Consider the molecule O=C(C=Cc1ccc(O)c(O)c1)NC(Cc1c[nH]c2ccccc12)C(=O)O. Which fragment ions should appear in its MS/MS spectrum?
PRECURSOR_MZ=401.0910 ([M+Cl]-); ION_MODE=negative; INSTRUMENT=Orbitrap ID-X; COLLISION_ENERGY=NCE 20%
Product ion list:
Mass:
135.0444 161.0237 229.0608 365.1132
abundance:
0.156 0.047 0.760 1.000
